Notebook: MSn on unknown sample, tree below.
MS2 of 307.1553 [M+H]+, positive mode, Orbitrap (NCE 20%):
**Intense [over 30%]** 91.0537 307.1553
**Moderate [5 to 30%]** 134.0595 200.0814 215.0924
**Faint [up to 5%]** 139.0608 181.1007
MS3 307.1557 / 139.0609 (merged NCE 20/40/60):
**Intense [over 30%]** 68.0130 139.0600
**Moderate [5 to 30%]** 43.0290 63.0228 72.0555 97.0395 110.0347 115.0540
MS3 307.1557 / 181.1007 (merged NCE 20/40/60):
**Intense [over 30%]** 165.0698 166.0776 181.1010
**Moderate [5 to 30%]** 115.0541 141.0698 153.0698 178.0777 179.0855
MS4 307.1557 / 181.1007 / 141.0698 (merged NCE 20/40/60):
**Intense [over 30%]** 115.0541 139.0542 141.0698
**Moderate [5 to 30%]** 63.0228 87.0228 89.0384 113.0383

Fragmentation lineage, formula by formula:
C18H19N4O+, minus C13H12 gives C5H7N4O+
C18H19N4O+, minus C4H6N4O gives C14H13+, minus C3H4 gives C11H9+
1. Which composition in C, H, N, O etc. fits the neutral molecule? C18H18N4O
2. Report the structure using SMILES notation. Nc1cc(=O)nc(N(Cc2ccccc2)Cc2ccccc2)[nH]1
